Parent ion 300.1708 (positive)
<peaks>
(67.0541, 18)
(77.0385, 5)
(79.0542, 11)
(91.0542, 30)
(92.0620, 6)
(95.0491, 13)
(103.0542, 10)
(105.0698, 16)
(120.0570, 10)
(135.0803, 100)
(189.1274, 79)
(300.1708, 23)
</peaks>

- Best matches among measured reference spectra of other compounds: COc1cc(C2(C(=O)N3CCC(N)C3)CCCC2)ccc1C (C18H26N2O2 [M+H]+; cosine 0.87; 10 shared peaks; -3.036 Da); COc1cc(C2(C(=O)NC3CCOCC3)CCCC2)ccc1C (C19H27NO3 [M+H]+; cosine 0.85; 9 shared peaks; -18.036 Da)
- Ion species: [M+H]+
- Calculate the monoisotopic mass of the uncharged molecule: 299.1634
- Which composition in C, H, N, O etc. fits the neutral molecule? C17H21N3O2
- Proposed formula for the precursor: C17H22N3O2+
- Determine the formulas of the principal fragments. 189.1274 C13H17O+, 135.0803 C9H11O+, 105.0698 C8H9+, 91.0542 C7H7+, 67.0541 C5H7+
- How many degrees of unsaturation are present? 9
- Proposed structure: C1CCC(C(=O)Nc2cn[nH]c2)(c2ccc(C)c(OC)c2)C1
- Instrument: Orbitrap ID-X, MSn scans merged into one pseudo-MS2
- Energy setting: merged NCE 20/30/40/60
